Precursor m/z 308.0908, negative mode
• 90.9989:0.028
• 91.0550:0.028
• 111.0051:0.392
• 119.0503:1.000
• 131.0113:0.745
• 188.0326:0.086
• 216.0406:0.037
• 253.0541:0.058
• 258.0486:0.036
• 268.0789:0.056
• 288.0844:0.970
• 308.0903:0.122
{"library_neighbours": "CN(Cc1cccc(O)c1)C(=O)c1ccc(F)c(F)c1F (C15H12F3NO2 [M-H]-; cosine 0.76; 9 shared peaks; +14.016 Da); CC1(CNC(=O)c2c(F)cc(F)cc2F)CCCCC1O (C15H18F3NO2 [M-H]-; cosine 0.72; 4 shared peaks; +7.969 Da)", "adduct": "[M-H]-", "candidate_formulas": "C16H14F3NO2 (+1.3 ppm), C14H19N3OS2 (+3.6 ppm), C11H15ClF3N5 (+4.1 ppm), C6H15F4N7OS (-4.6 ppm); 50 CHNOPSFCl formulas within 10 ppm", "formula": "C16H14F3NO2", "fragments": "288.0844 C16H12F2NO2-, 268.0789 C16H11FNO2-, 258.0486 C15H8F2O2-, 253.0541 C15H8FNO2-, 188.0326 C8H5F3NO-, 131.0113 C6H2F3-, 119.0503 C8H7O-, 111.0051 C6HF2-", "neutral_losses": "FH (hydrogen fluoride) to 288.0844", "smiles": "CC(c1cccc(O)c1)N(C)C(=O)c1ccc(F)c(F)c1F", "instrument": "Bruker timsTOF Pro 2", "collision_energy": "20/40/60 eV combined", "ccs": "169.8"}
